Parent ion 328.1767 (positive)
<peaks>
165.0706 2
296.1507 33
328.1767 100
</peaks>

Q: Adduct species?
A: [M+H]+
Q: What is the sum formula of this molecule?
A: C17H21N5O2
Q: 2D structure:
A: N(CCOC)(CCOC)c1ncnc2c1cnn2-c1ccccc1
Q: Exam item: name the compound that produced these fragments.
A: N,N-bis(2-methoxyethyl)-1-phenyl-1H-pyrazolo[3,4-d]pyrimidin-4-amine
Q: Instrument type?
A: Orbitrap ID-X
Q: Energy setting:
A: NCE 20
